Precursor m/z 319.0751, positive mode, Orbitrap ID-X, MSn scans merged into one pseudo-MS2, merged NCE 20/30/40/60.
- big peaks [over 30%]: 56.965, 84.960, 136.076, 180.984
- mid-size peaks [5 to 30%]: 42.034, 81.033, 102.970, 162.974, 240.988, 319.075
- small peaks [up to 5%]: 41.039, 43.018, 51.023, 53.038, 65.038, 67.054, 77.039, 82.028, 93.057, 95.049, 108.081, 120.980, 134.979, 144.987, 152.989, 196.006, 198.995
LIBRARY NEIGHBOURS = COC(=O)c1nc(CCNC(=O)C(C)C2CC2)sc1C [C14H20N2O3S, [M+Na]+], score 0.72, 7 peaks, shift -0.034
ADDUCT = [M+H-H2O]+
CANDIDATE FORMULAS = C10H15Cl2FN8 (+0.9 ppm), C15H16N2O5S (+1.2 ppm), C14H18ClFO6 (+2.4 ppm), C16H12N6OS (-2.8 ppm), C13H18FO7P (+2.9 ppm); 54 CHNOPSFCl formulas within 5 ppm
FORMULA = C15H16N2O5S
GROUPS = carboxylic acid, sulfonamide, benzene ring, pyrrolidine
SMILES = Cc1cc(C2CCCN2S(=O)(=O)c2ccccc2C(=O)O)on1
